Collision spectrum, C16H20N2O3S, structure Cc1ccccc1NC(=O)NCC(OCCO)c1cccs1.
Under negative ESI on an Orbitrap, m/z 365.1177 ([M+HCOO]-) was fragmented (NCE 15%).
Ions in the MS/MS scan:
41.998 (38, CNO-), 44.998 (93), 106.066 (3, C7H8N-), 124.022 (8, C6H6NS-), 212.038 (2, C9H10NO3S-), 257.075 (10, C14H13N2OS-), 319.111 (100, C16H19N2O3S-), 365.117 (3)
